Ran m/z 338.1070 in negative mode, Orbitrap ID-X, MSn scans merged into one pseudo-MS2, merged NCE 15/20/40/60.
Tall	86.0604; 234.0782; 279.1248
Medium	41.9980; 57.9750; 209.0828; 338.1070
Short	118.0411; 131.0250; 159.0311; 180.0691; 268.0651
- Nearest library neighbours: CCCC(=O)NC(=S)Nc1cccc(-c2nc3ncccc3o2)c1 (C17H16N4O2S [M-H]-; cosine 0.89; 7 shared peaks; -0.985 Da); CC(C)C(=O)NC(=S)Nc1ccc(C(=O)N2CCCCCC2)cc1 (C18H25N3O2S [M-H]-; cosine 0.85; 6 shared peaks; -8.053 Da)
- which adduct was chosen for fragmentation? [M-H]-
- Molecular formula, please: C17H17N5OS
- Key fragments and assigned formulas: 268.0651 C13H10N5S-; 209.0828 C12H9N4-; 86.0604 C4H8NO-; 57.9750 CNS-; 41.9980 CNO-
- Suggested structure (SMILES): CCCC(=O)NC(=S)Nc1ccc2nn(-c3ccccc3)nc2c1
